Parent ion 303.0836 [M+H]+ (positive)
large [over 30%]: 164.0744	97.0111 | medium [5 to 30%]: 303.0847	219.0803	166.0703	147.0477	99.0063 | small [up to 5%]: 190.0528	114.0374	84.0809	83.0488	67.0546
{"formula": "C12H18N2O3S2", "fragments": "219.0803 C8H15N2O3S+, 164.0744 C6H14NO2S+, 147.0477 C6H11O2S+, 97.0111 C5H5S+, 84.0809 C5H10N+", "smiles": "s1cccc1CNC(=O)NCC1(CS(C)(=O)=O)CC1", "instrument": "Bruker timsTOF Pro 2", "collision_energy": "20 eV", "ccs": "162.7"}
